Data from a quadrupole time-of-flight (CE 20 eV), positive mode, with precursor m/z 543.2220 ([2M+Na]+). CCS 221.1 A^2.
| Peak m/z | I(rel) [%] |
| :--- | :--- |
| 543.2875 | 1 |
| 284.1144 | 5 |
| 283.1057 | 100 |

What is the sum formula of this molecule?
C14H16N2O3
Annotated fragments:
283.1057 C14H16N2NaO3+
